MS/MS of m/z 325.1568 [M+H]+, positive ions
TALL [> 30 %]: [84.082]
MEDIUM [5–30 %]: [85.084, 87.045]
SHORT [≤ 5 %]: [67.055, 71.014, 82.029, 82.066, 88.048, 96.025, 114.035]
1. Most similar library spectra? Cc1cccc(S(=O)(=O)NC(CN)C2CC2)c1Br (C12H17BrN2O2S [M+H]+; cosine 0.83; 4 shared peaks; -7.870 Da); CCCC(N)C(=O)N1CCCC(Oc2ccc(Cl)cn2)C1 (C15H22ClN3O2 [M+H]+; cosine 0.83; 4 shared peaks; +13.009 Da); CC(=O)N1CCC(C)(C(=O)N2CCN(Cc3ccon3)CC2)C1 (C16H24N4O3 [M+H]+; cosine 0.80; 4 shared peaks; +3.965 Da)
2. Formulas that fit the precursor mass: C16H21FN2O4 (+3.0 ppm), C7H20F4N8S (+8.5 ppm), C13H22F6O2 (-8.9 ppm), C15H29ClO3S (-9.5 ppm); 43 CHNOPSFCl formulas within 10 ppm
3. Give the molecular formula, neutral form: C16H21FN2O4
4. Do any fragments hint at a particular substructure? 84.082 = tetrahydropyridinium (piperidine type)
5. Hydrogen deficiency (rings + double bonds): 7
6. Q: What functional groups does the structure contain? amide, pyridine, piperidine, aryl fluoride
7. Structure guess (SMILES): O=C(CC1OCCCO1)N1CCCC(Oc2ncccc2F)C1
8. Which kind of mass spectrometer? Bruker timsTOF Pro 2
9. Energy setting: 60 eV
10. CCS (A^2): 170.3
